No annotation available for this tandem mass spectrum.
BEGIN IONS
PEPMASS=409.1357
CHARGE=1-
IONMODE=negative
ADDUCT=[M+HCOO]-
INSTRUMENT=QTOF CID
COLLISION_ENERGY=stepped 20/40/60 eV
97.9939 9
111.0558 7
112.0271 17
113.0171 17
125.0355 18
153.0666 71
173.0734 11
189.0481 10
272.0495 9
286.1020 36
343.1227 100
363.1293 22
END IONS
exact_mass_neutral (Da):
364.1369
Which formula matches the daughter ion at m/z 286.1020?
C15H16N3OS-
What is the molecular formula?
C17H21FN4O2S
Double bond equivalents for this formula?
9
Q: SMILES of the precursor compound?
CSc1nccn1-c1cccc(C(=O)N(CCCF)CC(=O)NC)c1
